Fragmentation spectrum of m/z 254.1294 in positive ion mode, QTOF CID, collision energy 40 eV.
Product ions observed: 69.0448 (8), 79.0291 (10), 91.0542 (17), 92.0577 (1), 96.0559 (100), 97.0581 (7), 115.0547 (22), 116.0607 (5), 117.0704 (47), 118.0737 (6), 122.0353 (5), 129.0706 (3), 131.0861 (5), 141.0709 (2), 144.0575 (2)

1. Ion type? [M+H]+
2. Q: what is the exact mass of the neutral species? 253.1215
3. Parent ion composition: C15H16N3O+
4. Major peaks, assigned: 117.0704 C9H9+; 115.0547 C9H7+; 96.0559 C4H6N3+
5. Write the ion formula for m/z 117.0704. C9H9+
6. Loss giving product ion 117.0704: C6H7N3O
7. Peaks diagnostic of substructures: 91.0542 = benzyl/tropylium
8. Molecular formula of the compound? C15H15N3O
9. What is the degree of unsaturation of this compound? 10
10. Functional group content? amide, benzene ring
11. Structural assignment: C=CC(CC(=O)Nc1cnccn1)c1ccccc1
12. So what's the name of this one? 3-phenyl-N-(pyrazin-2-yl)pent-4-enamide
